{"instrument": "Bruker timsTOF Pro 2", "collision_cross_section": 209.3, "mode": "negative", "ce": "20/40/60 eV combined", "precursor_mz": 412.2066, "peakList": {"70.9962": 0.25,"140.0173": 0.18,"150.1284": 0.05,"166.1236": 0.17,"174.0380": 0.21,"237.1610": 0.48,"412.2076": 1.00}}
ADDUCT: [M-H]-
FORMULA: C23H31N3O2S
RDBE: 10
GROUPS: alcohol; urea; benzene ring; pyrrolidine; thiazole
SMILES: Cc1nc(-c2ccccc2)sc1C(C)NC(=O)N1CC(O)CC1C1CCCCC1
NAME: 2-cyclohexyl-4-hydroxy-N-[1-(4-methyl-2-phenyl-1,3-thiazol-5-yl)ethyl]pyrrolidine-1-carboxamide
